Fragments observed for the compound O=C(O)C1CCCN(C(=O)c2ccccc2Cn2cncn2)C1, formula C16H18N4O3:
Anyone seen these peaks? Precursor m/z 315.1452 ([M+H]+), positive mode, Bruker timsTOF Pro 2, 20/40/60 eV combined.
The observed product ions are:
MZ=246.113|INT=100
MZ=186.067|INT=51
MZ=119.050|INT=24
MZ=91.055|INT=23
MZ=146.061|INT=13
MZ=159.057|INT=11
MZ=315.146|INT=11
MZ=132.045|INT=5
CCS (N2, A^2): 171.0
